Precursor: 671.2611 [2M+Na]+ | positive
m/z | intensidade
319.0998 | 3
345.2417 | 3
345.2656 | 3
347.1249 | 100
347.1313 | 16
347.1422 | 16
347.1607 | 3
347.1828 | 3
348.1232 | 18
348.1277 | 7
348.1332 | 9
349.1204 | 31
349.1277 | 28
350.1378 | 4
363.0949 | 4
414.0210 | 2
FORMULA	C15H21ClN4O2
PRECURSOR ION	C30H42Cl2N8NaO4+
INSTRUMENT	Bruker timsTOF Pro 2
COLLISION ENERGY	40 eV
CCS	254.6
